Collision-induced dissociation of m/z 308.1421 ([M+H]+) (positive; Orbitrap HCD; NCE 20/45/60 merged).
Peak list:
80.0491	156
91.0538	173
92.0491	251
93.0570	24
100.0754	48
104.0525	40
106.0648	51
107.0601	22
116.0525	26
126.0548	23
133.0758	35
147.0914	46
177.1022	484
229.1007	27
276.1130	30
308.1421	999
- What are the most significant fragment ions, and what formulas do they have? 177.1022 C10H13N2O+; 106.0648 C7H8N+; 100.0754 C5H10NO+; 92.0491 C6H6N+; 80.0491 C5H6N+
- Peak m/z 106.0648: C7H8N+
- For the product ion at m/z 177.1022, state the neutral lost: C5H9NOS
- Molecular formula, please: C15H21N3O2S
- rdbe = 7
- Functional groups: amide; tertiary amine; thioether; pyridine; morpholine
- SMILES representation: O=C(C1CN(Cc2ccncc2)CCO1)N1CCSCC1
